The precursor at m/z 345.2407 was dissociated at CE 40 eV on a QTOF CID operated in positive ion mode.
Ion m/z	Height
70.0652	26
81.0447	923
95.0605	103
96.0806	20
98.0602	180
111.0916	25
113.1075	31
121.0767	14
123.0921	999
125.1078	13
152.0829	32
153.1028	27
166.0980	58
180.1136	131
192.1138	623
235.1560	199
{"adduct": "[M+H]+", "formula": "C18H28N6O", "smiles": "Cc1cnn(CC(=O)N2CCCN(Cc3nccn3C(C)C)CC2)c1"}
